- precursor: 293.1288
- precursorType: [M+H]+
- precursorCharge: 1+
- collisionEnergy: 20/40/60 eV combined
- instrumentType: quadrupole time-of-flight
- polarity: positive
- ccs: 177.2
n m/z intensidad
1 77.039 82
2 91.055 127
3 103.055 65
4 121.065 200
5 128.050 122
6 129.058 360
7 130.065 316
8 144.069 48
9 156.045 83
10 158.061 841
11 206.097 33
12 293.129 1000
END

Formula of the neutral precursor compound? C18H16N2O2. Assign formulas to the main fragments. 158.061 C10H8NO+, 130.065 C9H8N+, 129.058 C9H7N+. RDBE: 12. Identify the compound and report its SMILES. COc1cccc(CNC(=O)c2cccc3ncccc23)c1. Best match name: N-[(3-methoxyphenyl)methyl]quinoline-5-carboxamide.
